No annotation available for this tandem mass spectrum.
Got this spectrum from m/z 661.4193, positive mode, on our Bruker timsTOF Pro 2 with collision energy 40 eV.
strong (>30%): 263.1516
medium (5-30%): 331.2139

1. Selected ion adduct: [2M+H]+
2. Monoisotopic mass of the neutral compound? 330.2056
3. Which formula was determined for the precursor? C36H53N8O4+
4. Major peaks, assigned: 331.2139 C18H27N4O2+; 263.1516 C13H19N4O2+
5. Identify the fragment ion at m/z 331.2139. C18H27N4O2+
6. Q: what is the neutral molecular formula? C18H26N4O2
7. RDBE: 8
8. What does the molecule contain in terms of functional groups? amide, pyrrolidine, pyrazole
9. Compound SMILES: CC(C1CC1)N(C(=O)Cn1cc(C(=O)N2CCCC2)cn1)C1CC1
